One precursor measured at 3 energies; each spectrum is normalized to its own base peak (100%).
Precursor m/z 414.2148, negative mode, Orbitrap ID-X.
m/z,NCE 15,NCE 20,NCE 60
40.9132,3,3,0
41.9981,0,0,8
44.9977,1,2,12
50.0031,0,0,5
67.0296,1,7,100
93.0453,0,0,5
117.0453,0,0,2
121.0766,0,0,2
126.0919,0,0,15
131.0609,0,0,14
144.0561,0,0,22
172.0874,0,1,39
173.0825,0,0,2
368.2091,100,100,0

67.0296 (C3H3N2-) becomes the base peak at high energy, while 368.2091 (C20H26N5O2-) holds that role at low energy.
Adduct: [M+HCOO]-
Fragments: 368.2091 C20H26N5O2-; 172.0874 C10H10N3-; 144.0561 C8H6N3-; 131.0609 C8H7N2-; 126.0919 C7H12NO-; 67.0296 C3H3N2-
Formula: C20H27N5O2
Smiles: CC(CC(=O)NCc1cccnc1-n1ccnc1)NC(=O)C1CCCCC1
